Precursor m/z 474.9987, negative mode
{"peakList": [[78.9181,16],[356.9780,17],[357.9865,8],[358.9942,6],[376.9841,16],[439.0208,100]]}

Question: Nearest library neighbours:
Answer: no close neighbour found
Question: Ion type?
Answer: [M+Cl]-
Question: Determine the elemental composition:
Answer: C17H15BrF2N4O3
Question: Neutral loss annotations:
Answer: ClH (hydrogen chloride) to 439.0208
Question: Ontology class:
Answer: Benzenoids > Benzene and substituted derivatives > Benzoic acids and derivatives
Question: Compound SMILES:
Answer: Cn1cnc2c(F)c(Nc3ccc(Br)cc3F)c(C(=O)NOCCO)cc21
Question: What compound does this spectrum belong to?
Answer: Binimetinib
Question: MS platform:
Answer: Orbitrap ID-X
Question: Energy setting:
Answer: 20% (normalized)
